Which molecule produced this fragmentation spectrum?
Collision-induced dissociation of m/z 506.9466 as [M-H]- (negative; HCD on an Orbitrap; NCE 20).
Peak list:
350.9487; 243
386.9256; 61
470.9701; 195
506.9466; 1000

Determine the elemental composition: C22H12Cl4N2O4
What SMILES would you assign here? O=C(c1ccccc1O)c1[nH]c(Cl)c(Cl)c1-n1c(C(=O)c2ccccc2O)cc(Cl)c1Cl
Annotated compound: Marinopyrrole A
Taxonomic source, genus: Streptomyces
